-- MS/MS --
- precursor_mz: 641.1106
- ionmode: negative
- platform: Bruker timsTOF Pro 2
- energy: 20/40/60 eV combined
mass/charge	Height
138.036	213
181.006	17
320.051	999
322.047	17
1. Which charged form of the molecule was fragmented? [2M-H]-
2. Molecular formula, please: C16H13ClFNO3
3. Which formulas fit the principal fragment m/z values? 138.036 C7H5FNO-
4. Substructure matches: carboxylic acid, amide, benzene ring, aryl fluoride, aryl chloride
5. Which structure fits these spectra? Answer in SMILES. O=C(O)CC(NC(=O)c1ccc(F)cc1)c1cccc(Cl)c1
